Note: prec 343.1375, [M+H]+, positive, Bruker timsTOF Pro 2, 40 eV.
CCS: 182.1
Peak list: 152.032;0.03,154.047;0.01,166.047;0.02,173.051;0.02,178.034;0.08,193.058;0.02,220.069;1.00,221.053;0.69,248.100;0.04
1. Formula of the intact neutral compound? C18H16F2N4O
2. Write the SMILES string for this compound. CCN(C(=O)c1cc(C)n(-c2ccc(F)cc2F)n1)c1cccnc1
